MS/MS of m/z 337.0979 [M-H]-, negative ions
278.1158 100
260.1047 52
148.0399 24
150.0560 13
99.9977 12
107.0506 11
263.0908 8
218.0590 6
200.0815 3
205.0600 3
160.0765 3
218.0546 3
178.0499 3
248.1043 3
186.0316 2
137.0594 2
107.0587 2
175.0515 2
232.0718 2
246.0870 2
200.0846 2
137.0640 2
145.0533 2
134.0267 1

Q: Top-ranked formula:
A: C14H18N4O4S
Q: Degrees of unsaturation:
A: 8
Q: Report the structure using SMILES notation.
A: COc1ccc(CN(CCO)C(=O)Nc2nncs2)c(OC)c1
Q: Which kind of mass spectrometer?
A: Bruker timsTOF Pro 2
Q: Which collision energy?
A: 40 eV
Q: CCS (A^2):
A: 183.5
